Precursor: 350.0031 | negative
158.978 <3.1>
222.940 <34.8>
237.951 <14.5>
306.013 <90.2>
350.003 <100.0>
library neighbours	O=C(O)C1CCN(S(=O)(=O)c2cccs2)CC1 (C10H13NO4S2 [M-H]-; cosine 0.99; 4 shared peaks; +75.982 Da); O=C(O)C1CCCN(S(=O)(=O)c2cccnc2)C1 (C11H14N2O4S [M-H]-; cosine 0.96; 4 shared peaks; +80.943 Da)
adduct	[M-H]-
formula	C13H15Cl2NO4S
precursor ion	C13H14Cl2NO4S-
fragments	306.013 C12H14Cl2NO2S-; 237.951 C7H6Cl2NO2S-; 222.940 C7H5Cl2O2S-; 158.978 C7H5Cl2-
smiles	Cc1cc(Cl)c(Cl)cc1S(=O)(=O)N1CCC(C(=O)O)CC1
instrument	Bruker timsTOF Pro 2
collision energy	20 eV
ccs	178.8
